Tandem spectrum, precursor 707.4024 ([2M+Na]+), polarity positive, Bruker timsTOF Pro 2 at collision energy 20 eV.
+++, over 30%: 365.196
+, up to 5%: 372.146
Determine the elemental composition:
C19H26N4O2
